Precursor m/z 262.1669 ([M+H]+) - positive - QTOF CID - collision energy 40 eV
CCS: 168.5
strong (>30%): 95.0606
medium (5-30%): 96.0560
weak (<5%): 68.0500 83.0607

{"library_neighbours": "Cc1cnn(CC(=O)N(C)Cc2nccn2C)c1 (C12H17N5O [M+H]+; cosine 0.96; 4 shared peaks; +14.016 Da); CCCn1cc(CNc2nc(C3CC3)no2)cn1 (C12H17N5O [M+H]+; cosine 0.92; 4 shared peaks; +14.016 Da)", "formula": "C13H19N5O", "smiles": "Cc1cnn(CC(=O)Nc2cnn(C(C)(C)C)c2)c1"}
